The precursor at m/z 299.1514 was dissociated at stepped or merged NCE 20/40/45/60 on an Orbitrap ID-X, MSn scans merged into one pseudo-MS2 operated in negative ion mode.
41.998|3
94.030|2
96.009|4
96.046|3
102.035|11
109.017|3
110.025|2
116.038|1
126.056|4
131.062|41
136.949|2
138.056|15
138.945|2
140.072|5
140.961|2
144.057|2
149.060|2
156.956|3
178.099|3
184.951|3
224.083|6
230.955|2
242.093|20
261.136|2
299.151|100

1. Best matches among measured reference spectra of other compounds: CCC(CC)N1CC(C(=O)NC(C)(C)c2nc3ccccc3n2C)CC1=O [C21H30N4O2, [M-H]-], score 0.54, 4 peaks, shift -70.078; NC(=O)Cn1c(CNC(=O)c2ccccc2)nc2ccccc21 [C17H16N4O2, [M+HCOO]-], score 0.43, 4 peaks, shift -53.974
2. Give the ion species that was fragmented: [M-H]-
3. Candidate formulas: C16H20N4O2 (+0.2 ppm), C9H20N10S (-2.1 ppm), C10H26Cl2N6 (-3.1 ppm); 13 CHNOPSFCl formulas within 5 ppm
4. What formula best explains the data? C16H20N4O2
5. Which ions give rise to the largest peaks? 242.093 C13H12N3O2-; 224.083 C13H10N3O-; 138.056 C7H8NO2-; 131.062 C8H7N2-; 102.035 C7H4N-
6. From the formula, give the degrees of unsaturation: 9
7. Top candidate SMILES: c1ccc2c(c1)nc(CNC(=O)C1CC(=O)N(CC)C1)n2C
